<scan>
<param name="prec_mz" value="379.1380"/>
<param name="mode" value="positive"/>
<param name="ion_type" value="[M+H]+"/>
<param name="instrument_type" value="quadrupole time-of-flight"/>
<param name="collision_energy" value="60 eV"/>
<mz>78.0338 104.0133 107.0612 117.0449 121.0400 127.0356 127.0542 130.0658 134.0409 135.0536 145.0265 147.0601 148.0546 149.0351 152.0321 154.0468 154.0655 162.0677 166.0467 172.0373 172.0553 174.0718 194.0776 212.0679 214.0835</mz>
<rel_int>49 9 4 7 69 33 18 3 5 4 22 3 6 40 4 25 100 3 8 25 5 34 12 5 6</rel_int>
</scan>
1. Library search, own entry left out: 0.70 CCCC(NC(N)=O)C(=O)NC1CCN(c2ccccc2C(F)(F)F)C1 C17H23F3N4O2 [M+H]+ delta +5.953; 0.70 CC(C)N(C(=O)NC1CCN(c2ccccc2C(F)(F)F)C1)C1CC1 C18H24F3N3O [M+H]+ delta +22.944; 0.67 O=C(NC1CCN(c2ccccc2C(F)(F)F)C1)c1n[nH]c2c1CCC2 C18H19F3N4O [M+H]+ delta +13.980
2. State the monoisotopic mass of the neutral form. 378.1304
3. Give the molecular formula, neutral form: C18H17F3N4O2
4. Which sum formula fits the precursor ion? C18H18F3N4O2+
5. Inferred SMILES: c1(C(N)=O)ccc(C(=O)NC2CCN(c3ccccc3C(F)(F)F)C2)cn1
